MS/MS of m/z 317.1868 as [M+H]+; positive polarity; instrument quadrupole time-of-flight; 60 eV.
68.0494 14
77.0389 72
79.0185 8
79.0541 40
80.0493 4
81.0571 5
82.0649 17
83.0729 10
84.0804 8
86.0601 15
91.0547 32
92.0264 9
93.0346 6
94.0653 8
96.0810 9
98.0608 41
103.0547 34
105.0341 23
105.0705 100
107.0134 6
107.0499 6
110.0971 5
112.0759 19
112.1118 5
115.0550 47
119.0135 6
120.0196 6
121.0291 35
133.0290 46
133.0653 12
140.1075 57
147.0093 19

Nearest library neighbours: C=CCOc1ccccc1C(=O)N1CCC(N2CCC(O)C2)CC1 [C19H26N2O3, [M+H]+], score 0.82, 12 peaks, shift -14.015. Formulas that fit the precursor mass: C18H24N2O3 (+2.6 ppm), C8H25FN8O2S (-3.2 ppm), C8H22F2N8O3 (+3.9 ppm); 24 CHNOPSFCl formulas within 10 ppm. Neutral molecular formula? C18H24N2O3. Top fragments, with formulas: 140.1075 C8H14NO+, 133.0290 C8H5O2+, 121.0291 C7H5O2+, 115.0550 C9H7+, 105.0705 C8H9+, 98.0608 C5H8NO+, 79.0541 C6H7+, 77.0389 C6H5+. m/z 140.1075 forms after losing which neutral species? C10H11NO2. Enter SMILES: C=CCOc1ccccc1C(=O)NC1CC(N2CCOCC2)C1.
